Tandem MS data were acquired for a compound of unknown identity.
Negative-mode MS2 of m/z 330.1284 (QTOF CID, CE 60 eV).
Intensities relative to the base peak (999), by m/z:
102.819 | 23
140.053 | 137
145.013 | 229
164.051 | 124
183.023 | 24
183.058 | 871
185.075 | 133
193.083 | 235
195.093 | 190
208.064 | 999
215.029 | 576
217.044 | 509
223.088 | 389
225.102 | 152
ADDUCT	[M-H]-
FORMULA	C17H21N3O2S
SMILES	Cc1c(-c2ccccc2)[nH]c(SCCCC(=O)N(C)C)nc1=O
